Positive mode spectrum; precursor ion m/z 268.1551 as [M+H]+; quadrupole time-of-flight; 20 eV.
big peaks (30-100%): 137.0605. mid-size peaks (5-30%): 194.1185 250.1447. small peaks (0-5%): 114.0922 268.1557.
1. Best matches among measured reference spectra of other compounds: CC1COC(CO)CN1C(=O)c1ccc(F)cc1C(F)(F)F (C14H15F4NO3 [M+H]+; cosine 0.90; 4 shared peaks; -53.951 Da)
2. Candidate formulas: C15H17N5 (-2.1 ppm), C14H21NO4 (+2.9 ppm), C7H18FN7O3 (+8.6 ppm), C14H22ClN3 (-9.0 ppm), C11H25NO4S (-9.8 ppm); 13 CHNOPSFCl formulas within 10 ppm
3. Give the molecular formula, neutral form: C14H21NO4
4. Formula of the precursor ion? C14H22NO4+
5. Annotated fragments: 250.1447 C14H20NO3+, 194.1185 C11H16NO2+, 137.0605 C8H9O2+, 114.0922 C6H12NO+
6. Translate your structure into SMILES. CCc1cc(C)c(C(=O)N(CC)CC(C)C(=O)O)o1
